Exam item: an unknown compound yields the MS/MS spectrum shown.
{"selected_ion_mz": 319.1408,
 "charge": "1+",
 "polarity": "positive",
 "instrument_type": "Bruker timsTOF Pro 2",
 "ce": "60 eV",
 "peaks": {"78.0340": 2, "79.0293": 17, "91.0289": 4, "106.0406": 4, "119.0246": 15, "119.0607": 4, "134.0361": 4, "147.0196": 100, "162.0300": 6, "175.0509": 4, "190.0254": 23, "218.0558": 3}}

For [M+H]+ the neutral molecule weighs 319.1408 - 1.0073 = 318.1335.
Against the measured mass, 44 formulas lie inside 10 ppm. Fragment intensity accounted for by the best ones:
C15H18N4O4 +2.3 ppm, 100%
C13H15FN8O -5.5 ppm, 86%
C15H18F4N2O -6.3 ppm, 86%
Since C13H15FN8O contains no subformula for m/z 218.0558, and C15H18N4O4 yields C10H8N3O3+, the latter is preferred.
Since C15H18N4O4 explains more fragment intensity than any rival, it was chosen (+2.3 ppm, RDBE 9).
Interpreting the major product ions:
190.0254 C8H4N3O3+, loss of C7H15NO
175.0509 C9H7N2O2+, loss of C6H12N2O2
162.0300 C7H4N3O2+, loss of C8H15NO2
147.0196 C7H3N2O2+, loss of C8H16N2O2
134.0361 C6H4N3O+, loss of C9H15NO3
Substructure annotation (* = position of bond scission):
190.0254 *C(=O)c1cnc2c(c1)c(=O)[nH]c(=O)n2*
162.0300 *c1cnc2c(c1)c(=O)[nH]c(=O)n2*
The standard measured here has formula C15H18N4O4 and structure CCn1c(=O)[nH]c(=O)c2cc(C(=O)NCC3CCOC3)cnc21.
